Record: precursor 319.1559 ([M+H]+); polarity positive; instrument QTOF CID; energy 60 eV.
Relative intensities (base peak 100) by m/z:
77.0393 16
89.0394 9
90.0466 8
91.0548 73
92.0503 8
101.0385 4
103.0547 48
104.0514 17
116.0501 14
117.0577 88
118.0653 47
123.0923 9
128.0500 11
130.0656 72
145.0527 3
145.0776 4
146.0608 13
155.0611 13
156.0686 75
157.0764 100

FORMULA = C19H18N4O
SMILES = O=C(NCc1nccn1-c1ccccc1)C1CC1c1cccnc1
